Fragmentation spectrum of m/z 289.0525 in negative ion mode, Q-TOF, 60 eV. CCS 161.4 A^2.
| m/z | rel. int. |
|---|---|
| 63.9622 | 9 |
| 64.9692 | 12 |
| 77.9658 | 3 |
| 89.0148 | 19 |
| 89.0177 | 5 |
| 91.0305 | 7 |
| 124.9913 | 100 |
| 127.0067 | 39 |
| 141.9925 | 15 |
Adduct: [M-H]-
Neutral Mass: 290.0604
Precursor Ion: C10H14ClN4O2S-
Formula: C10H15ClN4O2S
Smiles: Nc1ncc(Cl)cc1S(=O)(=O)NC1CCCNC1
